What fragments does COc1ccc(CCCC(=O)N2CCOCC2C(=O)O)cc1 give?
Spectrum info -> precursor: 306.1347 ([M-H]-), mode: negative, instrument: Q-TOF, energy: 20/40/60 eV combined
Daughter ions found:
106.042 (9), 130.051 (13), 193.088 (100), 306.134 (7)
CCS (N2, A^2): 173.7
